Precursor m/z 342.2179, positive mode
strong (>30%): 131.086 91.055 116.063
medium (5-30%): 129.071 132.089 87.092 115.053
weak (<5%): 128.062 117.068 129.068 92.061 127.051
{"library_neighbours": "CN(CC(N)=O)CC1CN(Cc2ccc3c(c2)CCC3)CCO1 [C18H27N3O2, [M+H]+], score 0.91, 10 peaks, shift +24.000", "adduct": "[M+H]+", "formula": "C20H27N3O2", "smiles": "C1CC(C(=O)N2CCN(C(=O)NCc3ccc4c(c3)CCC4)CC2)C1", "name": "4-cyclobutanecarbonyl-N-[(2,3-dihydro-1H-inden-5-yl)methyl]piperazine-1-carboxamide", "instrument": "Bruker timsTOF Pro 2", "collision_energy": "60 eV", "ccs": "185.8"}
